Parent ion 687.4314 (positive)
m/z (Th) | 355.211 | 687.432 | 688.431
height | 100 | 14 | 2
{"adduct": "[2M+Na]+", "formula": "C18H28N4O2", "precursor_ion": "C36H56N8NaO4+", "fragments": "355.211 C18H28N4NaO2+", "instrument": "Bruker timsTOF Pro 2", "collision_energy": "20 eV", "ccs": "273.7"}
